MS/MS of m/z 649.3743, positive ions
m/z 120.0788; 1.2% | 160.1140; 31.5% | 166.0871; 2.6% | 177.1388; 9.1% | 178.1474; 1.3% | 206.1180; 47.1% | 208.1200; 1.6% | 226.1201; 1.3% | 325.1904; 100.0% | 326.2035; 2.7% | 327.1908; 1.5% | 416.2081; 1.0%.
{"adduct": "[2M+H]+", "formula": "C20H24N2O2", "groups": "amide, phenol, aniline nitrogen, benzene ring", "smiles": "CC1CN(C)c2ccccc2CN1C(=O)CCc1ccc(O)cc1", "instrument": "Bruker timsTOF Pro 2", "collision_energy": "40 eV", "ccs": "250.4"}
